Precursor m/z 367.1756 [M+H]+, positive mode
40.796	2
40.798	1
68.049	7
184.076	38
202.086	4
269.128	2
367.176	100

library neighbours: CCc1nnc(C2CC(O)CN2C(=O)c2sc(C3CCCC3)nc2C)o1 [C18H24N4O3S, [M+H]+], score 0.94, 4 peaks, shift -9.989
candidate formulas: C15H22F4N4O2 (+1.2 ppm), C19H26O7 (+1.3 ppm), C20H22N4O3 (-2.4 ppm), C12H24ClFN8O2 (-3.2 ppm), C17H31FO3S2 (-4.2 ppm); 35 CHNOPSFCl formulas within 5 ppm
formula: C20H22N4O3
fragments: 184.076 C12H10NO+, 68.049 C4H6N+
rdbe: 12
groups: amide, alcohol, benzene ring, pyridine, pyrrolidine
smiles: CCc1nnc(C2CC(O)CN2C(=O)c2cc3ccc(C)cc3nc2C)o1
instrument: Orbitrap ID-X
collision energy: NCE 15%
